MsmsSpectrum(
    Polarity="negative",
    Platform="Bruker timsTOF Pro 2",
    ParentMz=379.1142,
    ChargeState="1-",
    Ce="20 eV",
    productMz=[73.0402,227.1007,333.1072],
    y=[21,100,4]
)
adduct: [M+HCOO]-
formula: C14H20F2N2O3S
fragments: 333.1072 C14H19F2N2O3S-, 227.1007 C11H13F2N2O-, 73.0402 C2H5N2O-
smiles: CC(CNC(=O)N(C)CCS(C)(=O)=O)c1ccc(F)c(F)c1
